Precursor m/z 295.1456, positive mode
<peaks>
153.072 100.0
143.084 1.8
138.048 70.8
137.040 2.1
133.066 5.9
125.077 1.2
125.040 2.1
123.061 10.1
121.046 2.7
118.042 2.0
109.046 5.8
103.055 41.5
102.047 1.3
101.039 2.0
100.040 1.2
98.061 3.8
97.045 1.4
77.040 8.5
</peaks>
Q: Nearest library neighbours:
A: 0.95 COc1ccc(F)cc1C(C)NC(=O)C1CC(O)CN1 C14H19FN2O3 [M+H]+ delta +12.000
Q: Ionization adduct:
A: [M+H]+
Q: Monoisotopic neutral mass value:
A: 294.1380
Q: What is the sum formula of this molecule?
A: C15H19FN2O3
Q: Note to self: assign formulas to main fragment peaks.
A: 153.072 C9H10FO+, 138.048 C8H7FO+, 123.061 C8H8F+, 109.046 C7H6F+, 98.061 C5H8NO+
Q: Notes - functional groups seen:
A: amide, lactam, methoxy, benzene ring, aryl fluoride
Q: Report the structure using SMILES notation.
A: C1C(=O)N(C)CC1C(=O)NC(C)c1cc(F)ccc1OC
Q: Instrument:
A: Bruker timsTOF Pro 2
Q: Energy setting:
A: 40 eV
Q: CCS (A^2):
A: 173.5
